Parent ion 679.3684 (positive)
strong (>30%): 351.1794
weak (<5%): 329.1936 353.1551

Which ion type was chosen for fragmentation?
[2M+Na]+
Anyone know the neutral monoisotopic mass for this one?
328.1899
Deduce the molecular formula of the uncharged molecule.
C18H24N4O2
Exercise: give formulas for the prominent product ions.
351.1794 C18H24N4NaO2+
Which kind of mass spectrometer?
Bruker timsTOF Pro 2
CE:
20 eV
CCS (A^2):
250.9
